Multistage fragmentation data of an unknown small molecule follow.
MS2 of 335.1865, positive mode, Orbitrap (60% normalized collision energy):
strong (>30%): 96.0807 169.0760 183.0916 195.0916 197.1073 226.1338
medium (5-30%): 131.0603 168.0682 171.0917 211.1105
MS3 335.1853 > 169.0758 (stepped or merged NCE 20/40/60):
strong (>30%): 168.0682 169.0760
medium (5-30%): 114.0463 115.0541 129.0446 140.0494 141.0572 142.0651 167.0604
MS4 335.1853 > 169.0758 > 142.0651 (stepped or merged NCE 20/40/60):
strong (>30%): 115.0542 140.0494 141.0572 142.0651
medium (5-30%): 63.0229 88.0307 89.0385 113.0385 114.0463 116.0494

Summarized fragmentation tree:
C20H23N4O+ -(C9H14N2O)-> C11H9N2+ -(CHN)-> C10H8N+
How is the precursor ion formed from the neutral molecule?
[M+H]+
Based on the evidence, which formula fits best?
C20H22N4O
Compound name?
2-{1-[(5-cyclopropyl-1,2-oxazol-3-yl)methyl]piperidin-4-yl}-1,8-naphthyridine
Resolved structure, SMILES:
n1oc(C2CC2)cc1CN1CCC(c2ccc3cccnc3n2)CC1
